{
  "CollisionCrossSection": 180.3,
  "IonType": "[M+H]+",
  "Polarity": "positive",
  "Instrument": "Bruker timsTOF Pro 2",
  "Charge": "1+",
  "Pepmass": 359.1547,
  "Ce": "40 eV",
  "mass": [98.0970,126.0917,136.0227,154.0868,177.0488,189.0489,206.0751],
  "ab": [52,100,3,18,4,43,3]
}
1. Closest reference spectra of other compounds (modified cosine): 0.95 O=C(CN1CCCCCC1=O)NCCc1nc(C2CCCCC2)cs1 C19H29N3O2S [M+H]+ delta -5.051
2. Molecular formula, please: C18H22N4O2S
3. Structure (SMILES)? O=C(CN1CCCCCC1=O)NCCc1nc(-c2ccccn2)cs1
